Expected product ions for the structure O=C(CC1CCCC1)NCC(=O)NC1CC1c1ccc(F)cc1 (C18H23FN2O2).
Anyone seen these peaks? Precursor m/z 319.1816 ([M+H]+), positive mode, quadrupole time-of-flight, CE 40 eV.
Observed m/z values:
S (above 30% of base peak): 152.087, 135.061, 83.086, 111.081, 109.045
M (5-30%): 115.055, 140.108, 133.045, 123.061
W (below 5%): 168.102
CCS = 187.9
